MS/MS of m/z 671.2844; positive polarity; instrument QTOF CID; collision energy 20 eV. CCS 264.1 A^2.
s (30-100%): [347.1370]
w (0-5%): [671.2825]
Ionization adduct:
[2M+Na]+
Monoisotopic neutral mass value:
324.1474
Formula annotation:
C19H20N2O3
Peak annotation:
347.1370 C19H20N2NaO3+
